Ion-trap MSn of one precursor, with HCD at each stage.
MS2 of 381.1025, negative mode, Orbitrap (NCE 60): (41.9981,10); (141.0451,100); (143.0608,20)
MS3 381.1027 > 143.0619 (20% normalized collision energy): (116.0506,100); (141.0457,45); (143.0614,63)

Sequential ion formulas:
C19H17N4O3S- -(C10H10N2O3S)-> C9H7N2-
ADDUCT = [M-H]-
FORMULA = C19H18N4O3S
SMILES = c1ccc2c(c1)C(C(N)=O)CCN2S(=O)(=O)c1cnn(-c2ccccc2)c1
